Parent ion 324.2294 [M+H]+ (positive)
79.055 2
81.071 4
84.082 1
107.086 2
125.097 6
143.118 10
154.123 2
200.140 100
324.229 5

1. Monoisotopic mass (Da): 323.2209
2. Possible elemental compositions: C17H29N3O3 (+3.8 ppm), C15H26FN7 (-3.9 ppm), C17H29F4N (-4.6 ppm); 16 CHNOPSFCl formulas within 10 ppm
3. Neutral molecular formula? C17H29N3O3
4. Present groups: amide, secondary amine, piperidine
5. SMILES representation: CC(=O)NC1CCCN(C(=O)CNC2(C3CC3)CCOCC2)C1
6. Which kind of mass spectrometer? Bruker timsTOF Pro 2
7. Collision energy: 20 eV
8. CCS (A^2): 177.6
